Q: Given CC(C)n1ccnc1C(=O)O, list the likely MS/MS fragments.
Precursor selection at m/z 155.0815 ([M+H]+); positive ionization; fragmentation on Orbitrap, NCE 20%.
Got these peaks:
strong (>30%): 155.081
medium (5-30%): 83.060 109.076 111.091
weak (<5%): 113.034 127.050
